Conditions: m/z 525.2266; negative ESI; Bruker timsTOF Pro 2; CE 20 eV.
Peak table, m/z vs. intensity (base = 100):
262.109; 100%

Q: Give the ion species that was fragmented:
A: [2M-H]-
Q: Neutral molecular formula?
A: C14H17NO4
